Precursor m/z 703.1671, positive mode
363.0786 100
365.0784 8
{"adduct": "[2M+Na]+", "neutral_mass": "340.0893", "formula": "C15H17FN2O4S", "instrument": "Bruker timsTOF Pro 2", "collision_energy": "20 eV", "ccs": "250.9"}
